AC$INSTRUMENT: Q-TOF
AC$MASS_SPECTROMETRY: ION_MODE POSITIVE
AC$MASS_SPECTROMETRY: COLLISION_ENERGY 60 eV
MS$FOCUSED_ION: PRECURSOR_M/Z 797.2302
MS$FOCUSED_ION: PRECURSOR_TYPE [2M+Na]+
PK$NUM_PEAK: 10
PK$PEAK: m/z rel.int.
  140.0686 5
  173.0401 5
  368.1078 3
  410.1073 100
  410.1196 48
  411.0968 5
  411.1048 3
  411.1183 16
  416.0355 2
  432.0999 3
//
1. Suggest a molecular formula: C20H16F3N3O2
2. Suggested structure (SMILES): c1cccc(-c2ccc(NC(=O)c3c(C)c(C)n[nH]c3=O)cc2C(F)(F)F)c1
